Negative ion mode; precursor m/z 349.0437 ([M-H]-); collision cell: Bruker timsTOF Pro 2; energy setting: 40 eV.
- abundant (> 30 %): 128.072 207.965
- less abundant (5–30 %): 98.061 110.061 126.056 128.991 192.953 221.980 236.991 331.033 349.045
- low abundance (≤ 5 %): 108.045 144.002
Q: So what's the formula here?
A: C13H16ClFN2O4S
Q: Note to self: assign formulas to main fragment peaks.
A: 221.980 C7H6ClFNO2S-; 207.965 C6H4ClFNO2S-; 192.953 C6H3ClFO2S-; 128.991 C6H3ClF-; 128.072 C6H10NO2-; 126.056 C6H8NO2-; 110.061 C6H8NO-; 98.061 C5H8NO-
Q: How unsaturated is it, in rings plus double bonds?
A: 6
Q: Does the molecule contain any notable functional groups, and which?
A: amide; sulfonamide; benzene ring; aryl fluoride; aryl chloride
Q: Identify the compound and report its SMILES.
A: NC(=O)C1(CNS(=O)(=O)c2ccc(F)c(Cl)c2)CCOCC1
Q: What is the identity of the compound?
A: 4-[(3-chloro-4-fluorobenzenesulfonamido)methyl]oxane-4-carboxamide
